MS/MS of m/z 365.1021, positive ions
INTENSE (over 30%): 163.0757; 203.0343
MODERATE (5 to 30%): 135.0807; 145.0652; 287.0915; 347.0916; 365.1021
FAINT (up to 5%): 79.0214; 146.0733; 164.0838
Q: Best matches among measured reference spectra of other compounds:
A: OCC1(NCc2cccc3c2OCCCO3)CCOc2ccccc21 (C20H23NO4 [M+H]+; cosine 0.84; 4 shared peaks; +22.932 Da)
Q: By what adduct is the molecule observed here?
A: [M+H-H2O]+
Q: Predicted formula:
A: C21H18O7
Q: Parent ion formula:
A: C21H17O6+
Q: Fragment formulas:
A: 347.0916 C21H15O5+, 203.0343 C11H7O4+, 163.0757 C10H11O2+, 145.0652 C10H9O+, 135.0807 C9H11O+
Q: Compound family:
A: Furanocoumarins
Q: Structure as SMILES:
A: CC1=CC(CC2(C)OC2COc2c3occc3cc3ccc(=O)oc23)OC1=O
Q: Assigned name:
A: 2',3'-Epoxyindicolactone
Q: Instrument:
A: Orbitrap ID-X
Q: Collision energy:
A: 15% (normalized)
